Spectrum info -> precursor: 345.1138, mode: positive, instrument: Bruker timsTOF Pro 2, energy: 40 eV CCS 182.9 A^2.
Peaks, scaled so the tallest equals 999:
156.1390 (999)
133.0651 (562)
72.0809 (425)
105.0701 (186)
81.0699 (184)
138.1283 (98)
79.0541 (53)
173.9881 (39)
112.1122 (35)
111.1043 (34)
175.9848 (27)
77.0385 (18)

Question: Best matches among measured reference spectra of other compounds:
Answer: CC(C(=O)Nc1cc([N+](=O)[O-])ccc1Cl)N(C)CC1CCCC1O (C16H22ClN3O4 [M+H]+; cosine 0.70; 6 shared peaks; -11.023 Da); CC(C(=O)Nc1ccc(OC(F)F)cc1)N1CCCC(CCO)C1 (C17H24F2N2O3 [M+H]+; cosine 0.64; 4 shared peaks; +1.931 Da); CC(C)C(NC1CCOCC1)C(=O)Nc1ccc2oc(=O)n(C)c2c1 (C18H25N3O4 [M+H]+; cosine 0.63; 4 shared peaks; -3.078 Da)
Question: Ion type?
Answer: [M+H]+
Question: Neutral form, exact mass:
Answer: 344.1058
Question: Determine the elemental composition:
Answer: C16H22Cl2N2O2
Question: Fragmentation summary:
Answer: 173.9881 C7H6Cl2N+, 156.1390 C9H18NO+, 138.1283 C9H16N+, 112.1122 C7H14N+, 111.1043 C7H13N+, 81.0699 C6H9+, 79.0541 C6H7+, 72.0809 C4H10N+
Question: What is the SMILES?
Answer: CC(C(=O)Nc1cc(Cl)ccc1Cl)N(C)CC1CCCC1O
